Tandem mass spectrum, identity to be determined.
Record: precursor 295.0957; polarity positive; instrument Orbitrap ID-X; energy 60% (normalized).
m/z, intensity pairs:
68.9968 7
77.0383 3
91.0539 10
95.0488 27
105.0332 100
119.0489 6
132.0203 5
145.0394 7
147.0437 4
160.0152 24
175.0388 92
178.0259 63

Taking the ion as [M+H]+, the neutral mass is 295.0957 - 1.0073 = 294.0884 Da.
Within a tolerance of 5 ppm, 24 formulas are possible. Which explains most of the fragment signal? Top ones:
C13H15ClN4O2 +0.2 ppm, 82%
C12H15N4O3P +0.8 ppm, 82%
C8H12F2N6O4 -1.3 ppm, 98%
C18H14O4 -2.7 ppm, 98%
C9H16FN4O4P -3.0 ppm, 97%
Tie-break: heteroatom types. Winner C18H14O4 (-2.7 ppm, RDBE 12); runner-up C8H12F2N6O4 needs more element kinds.
Fragment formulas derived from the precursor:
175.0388 C10H7O3+, loss of C8H8O
160.0152 C9H4O3+, loss of C9H11O
105.0332 C7H5O+, loss of C11H10O3; benzoyl
91.0539 C7H7+, loss of C11H8O4
68.9968 C3HO2+, loss of C15H14O2
Substructure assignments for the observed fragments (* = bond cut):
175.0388 *C(=O)c1ccc2occc2c1OC
160.0152 *Oc1c(C(*)=O)ccc2occc12
105.0332 *C(=O)c1ccccc1
68.9968 *C(=O)CC(*)=O
NPClassifier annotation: Shikimates and Phenylpropanoids > Flavonoids
Isolated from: Pongamia pinnata, Tephrosia purpurea and others
The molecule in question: Pongamol (C18H14O4), SMILES COc1c(C(=O)CC(=O)c2ccccc2)ccc2occc12.
